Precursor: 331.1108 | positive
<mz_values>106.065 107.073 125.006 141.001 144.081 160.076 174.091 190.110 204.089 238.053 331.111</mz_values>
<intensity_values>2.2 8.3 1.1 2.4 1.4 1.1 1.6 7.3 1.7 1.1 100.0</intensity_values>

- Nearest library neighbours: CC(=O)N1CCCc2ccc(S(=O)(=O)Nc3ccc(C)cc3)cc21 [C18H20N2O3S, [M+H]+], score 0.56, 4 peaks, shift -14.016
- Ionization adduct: [M+H]+
- Possible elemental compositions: C17H18N2O3S (-0.9 ppm), C15H12F2N6O (-1.6 ppm), C17H15F5O (-2.4 ppm), C25H14O (-2.9 ppm); 36 CHNOPSFCl formulas within 5 ppm
- Give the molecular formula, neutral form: C17H18N2O3S
- What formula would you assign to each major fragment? 190.110 C11H14N2O+, 107.073 C7H9N+
- Report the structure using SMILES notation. O=C1CC(CNS(=O)(=O)c2ccccc2)CN1c1ccccc1
- Which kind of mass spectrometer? Orbitrap ID-X
- Which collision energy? 20% (normalized)
